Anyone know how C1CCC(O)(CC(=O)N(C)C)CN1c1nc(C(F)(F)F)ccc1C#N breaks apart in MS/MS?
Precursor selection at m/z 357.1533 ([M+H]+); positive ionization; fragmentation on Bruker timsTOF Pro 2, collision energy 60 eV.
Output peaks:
266.0908:43.0 [C13H11F3N3+]
264.0747:11.4 [C13H9F3N3+]
251.0672:100.0
250.0601:47.0
246.0850:13.2
231.0612:35.6
226.0701:14.2
224.0501:10.8
200.0441:27.4 [C8H5F3N3+]
180.0375:45.3
171.0174:29.8 [C7H2F3N2+]
168.0374:23.1
153.0265:26.0
79.0550:11.9
77.0394:21.4
72.0453:17.6 [C3H6NO+]
Ion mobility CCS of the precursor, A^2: 174.8
